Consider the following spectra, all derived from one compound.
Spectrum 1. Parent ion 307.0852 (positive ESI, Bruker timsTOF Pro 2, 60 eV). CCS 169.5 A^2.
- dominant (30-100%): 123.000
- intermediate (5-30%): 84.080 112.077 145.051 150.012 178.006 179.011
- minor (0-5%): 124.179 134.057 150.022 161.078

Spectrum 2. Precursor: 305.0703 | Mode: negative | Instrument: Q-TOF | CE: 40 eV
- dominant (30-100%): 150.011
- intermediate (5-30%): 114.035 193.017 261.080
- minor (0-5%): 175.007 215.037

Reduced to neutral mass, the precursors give 306.0779 from 307.0852 as [M+H]+, 306.0776 from 305.0703 as [M-H]-.
Proposed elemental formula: C15H15ClN2O3
Annotated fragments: from the [M-H]- precursor, 261.080 C14H14ClN2O-; 193.017 C9H6ClN2O-; 150.011 C8H5ClN-; 114.035 C8H4N-
Best-matching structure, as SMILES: O=C(O)C1CCCN(C(=O)c2cc3cc(Cl)ccc3[nH]2)C1
What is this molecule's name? 1-(5-chloro-1H-indole-2-carbonyl)piperidine-3-carboxylic acid
